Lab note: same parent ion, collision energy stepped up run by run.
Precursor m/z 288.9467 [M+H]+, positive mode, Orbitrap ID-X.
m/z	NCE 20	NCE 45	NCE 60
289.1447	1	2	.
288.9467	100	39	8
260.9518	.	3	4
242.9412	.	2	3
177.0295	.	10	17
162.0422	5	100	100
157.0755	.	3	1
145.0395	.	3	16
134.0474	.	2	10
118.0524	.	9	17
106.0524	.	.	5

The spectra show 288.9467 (C8H6IN2O2+) as the strongest signal at low energy, with 162.0422 (C8H6N2O2+) taking its place at high energy.
- Note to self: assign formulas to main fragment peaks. 162.0422 C8H6N2O2+, 145.0395 C8H5N2O+, 118.0524 C7H6N2+
- Elemental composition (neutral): C8H5IN2O2
- Identify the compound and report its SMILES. O=C(O)c1cnc2c(I)c[nH]c2c1
